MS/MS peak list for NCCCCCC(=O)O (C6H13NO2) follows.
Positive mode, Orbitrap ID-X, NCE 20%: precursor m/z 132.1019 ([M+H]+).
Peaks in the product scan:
m/z	68.0491	69.0695	73.0644	79.0538	96.0803	97.0644	114.0909	115.0749	132.1015
Abundance	3	75	10	25	21	13	100	10	23
assignment	-	C5H9+	C4H9O+	C6H7+	C6H10N+	C6H9O+	C6H12NO+	C6H11O2+	C6H14NO2+
